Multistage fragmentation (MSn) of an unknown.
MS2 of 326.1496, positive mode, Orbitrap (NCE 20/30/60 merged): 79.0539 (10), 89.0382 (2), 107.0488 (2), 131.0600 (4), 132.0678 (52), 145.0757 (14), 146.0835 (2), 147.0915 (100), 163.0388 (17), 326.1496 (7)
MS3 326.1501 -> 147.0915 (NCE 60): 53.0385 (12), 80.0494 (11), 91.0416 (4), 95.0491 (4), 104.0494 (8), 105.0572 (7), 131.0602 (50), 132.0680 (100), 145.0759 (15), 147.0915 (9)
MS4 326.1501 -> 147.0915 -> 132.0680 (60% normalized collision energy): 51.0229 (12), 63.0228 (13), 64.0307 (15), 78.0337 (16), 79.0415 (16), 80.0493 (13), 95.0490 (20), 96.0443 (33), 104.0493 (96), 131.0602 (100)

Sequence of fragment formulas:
C18H20N3O3+ -(C9H9NO3)-> C9H11N2+ -(CH3)-> C8H8N2+
adduct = [M+H]+
formula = C18H19N3O3
smiles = Cc1ccnc(C(NC(=O)c2ccc(CC(=O)O)cc2)C2CC2)n1
